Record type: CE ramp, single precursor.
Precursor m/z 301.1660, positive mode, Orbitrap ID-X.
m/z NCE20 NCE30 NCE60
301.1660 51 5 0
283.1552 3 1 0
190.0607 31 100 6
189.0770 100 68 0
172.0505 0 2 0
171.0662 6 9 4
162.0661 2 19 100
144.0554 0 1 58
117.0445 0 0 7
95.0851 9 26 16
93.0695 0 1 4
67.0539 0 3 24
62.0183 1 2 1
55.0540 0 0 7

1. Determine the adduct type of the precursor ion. [M+H]+
2. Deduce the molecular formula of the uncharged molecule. C16H20N4O2
3. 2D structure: C(=O)(NC1CCC(CO)CC1)c1ccc(-c2cn[nH]c2)cn1
